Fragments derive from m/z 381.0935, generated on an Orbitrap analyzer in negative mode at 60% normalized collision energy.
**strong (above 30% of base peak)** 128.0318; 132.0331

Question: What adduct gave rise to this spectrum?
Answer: [M+Cl]-
Question: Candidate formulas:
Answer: C17H16F2N4O2 (-0.1 ppm), C14H29Cl2O3P (+2.8 ppm), C12H16F6N4O (+3.7 ppm), C20H23FS2 (+4.6 ppm); 42 CHNOPSFCl formulas within 5 ppm
Question: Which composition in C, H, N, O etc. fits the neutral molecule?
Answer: C17H16F2N4O2
Question: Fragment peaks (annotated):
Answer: 128.0318 C6H4F2N-
Question: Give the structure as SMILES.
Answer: c1cc(NC(=O)Nc2c(F)cccc2F)cc2c(CN(C)C)noc12
